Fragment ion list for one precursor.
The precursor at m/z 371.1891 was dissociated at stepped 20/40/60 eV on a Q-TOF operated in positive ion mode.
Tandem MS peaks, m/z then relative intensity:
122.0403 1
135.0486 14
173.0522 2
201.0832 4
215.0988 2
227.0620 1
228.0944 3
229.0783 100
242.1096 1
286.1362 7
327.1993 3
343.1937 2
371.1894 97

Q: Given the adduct [M+H]+, what is the neutral mass? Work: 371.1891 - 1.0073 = 370.1818 Da.
62 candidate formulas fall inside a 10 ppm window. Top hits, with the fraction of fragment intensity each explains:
C11H25F2N8O2P +3.3 ppm, 97%
C14H31ClN4O3S +3.5 ppm, 88%
C20H23FN4O2 +3.6 ppm, 98%
C10H21F3N10O2 +4.6 ppm, 95%
The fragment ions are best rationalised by C20H23FN4O2 (delta +3.6 ppm, RDBE 11).
Reading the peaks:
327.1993 C19H24FN4+, loss of CO2
286.1362 C16H17FN3O+, loss of C4H7NO
229.0783 C13H10FN2O+, loss of C7H14N2O
228.0944 C13H11FN3+, loss of C7H13NO2
201.0832 C12H10FN2+, loss of C8H14N2O2
Substructures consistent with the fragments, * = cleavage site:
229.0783 *C(=O)c1nn(-c2ccccc2F)c2c1CCC2
201.0832 *c1nn(-c2ccccc2F)c2c1CCC2
It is 1-ethyl-4-[1-(2-fluorophenyl)-1H,4H,5H,6H-cyclopenta[c]pyrazole-3-carbonyl]-1,4-diazepan-2-one, C20H23FN4O2; SMILES string c1cccc(F)c1-n1nc(C(=O)N2CCCN(CC)C(=O)C2)c2c1CCC2.
